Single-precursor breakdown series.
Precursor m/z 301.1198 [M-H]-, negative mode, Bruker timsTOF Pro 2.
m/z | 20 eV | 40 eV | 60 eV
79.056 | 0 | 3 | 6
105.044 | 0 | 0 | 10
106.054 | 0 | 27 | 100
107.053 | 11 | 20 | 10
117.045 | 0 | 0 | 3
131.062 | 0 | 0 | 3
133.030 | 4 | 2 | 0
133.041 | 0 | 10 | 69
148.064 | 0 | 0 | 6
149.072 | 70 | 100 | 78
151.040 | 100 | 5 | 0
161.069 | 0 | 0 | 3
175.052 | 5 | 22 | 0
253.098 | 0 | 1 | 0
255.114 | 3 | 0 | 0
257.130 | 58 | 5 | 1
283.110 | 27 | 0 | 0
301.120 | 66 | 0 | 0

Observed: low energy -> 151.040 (C8H7O3-) base peak; high energy -> 106.054 (C6H6N2-) base peak.
Question: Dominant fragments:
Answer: 283.110 C16H15N2O3-; 257.130 C15H17N2O2-; 175.052 C9H7N2O2-; 151.040 C8H7O3-; 149.072 C8H9N2O-; 133.041 C7H5N2O-; 106.054 C6H6N2-
Question: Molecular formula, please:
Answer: C16H18N2O4
Question: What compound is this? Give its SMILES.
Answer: CC(=O)Nc1ccc(NC(=O)C2CC=CCC2C(=O)O)cc1
Question: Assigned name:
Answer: 6-[(4-acetamidophenyl)carbamoyl]cyclohex-3-ene-1-carboxylic acid
